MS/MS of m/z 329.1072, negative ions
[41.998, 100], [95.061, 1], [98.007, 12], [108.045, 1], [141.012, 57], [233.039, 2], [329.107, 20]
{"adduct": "[M-H]-", "candidate_formulas": "C16H18N4O2S (-1.7 ppm), C9H18N10S2 (-3.8 ppm), C12H21ClF2N2O4 (-4.0 ppm); 30 CHNOPSFCl formulas within 5 ppm", "formula": "C16H18N4O2S", "fragments": "141.012 C5H5N2OS-, 98.007 C4H4NS-, 41.998 CNO-", "smiles": "Cc1cc(C)n(C(CNC(=O)Nc2cccs2)c2ccco2)n1", "instrument": "Orbitrap ID-X", "collision_energy": "15% (normalized)"}
